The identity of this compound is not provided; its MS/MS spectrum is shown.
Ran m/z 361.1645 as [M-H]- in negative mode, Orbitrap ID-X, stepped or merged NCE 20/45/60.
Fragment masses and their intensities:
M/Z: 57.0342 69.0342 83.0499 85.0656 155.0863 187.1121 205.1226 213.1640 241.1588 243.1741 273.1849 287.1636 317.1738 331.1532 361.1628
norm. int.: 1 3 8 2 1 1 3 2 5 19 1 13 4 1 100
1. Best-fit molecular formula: C20H26O6
2. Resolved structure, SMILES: O=C1OCC23CCC(C)C(C)(CCC4=CC(O)OC4=O)C2CC(O)C=C13
